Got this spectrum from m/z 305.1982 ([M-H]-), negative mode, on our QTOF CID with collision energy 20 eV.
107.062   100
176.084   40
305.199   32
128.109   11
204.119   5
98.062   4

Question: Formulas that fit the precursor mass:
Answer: C16H26N4O2 (-0.3 ppm), C9H26N10S (-2.6 ppm), C15H30O6 (+4.0 ppm), C13H27FN4O3 (-4.1 ppm); 12 CHNOPSFCl formulas within 10 ppm
Question: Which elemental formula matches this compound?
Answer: C16H26N4O2
Question: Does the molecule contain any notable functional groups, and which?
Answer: amide; tertiary amine; pyridine
Question: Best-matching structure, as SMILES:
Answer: Cc1cccc(NC(=O)CN(C)C(C)C(=O)NC(C)(C)C)n1
